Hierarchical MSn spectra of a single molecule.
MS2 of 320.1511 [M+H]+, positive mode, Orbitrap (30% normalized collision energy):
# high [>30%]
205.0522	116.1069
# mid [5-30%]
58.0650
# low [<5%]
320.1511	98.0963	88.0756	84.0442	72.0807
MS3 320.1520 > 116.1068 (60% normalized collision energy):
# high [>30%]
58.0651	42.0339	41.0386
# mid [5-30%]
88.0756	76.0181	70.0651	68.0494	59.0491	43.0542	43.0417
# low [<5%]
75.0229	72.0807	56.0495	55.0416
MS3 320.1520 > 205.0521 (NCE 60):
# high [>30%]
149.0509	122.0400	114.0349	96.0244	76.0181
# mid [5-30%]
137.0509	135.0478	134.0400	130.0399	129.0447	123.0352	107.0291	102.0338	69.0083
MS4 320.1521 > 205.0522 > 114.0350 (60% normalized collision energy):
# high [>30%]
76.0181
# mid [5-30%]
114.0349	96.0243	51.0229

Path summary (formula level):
C15H19FN5O2+ -(C9H5FN4O)-> C6H14NO+
C15H19FN5O2+ -(C6H13NO)-> C9H6FN4O+
1. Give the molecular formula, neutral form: C15H18FN5O2
2. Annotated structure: CC1COCCCN1C(=O)Nc1ccn(-c2ncccc2F)n1
